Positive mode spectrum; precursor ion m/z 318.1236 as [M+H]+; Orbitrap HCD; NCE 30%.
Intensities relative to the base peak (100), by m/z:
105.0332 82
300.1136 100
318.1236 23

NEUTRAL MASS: 317.1164
PRECURSOR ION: C19H16N3O2+
FRAGMENTS: 300.1136 C19H14N3O+; 105.0332 C7H5O+
NEUTRAL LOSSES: H2O (water) to 300.1136
FORMULA: C19H15N3O2
RDBE: 14
SMILES: O=C(Nc1cccc(NC(=O)c2ccccc2)n1)c1ccccc1
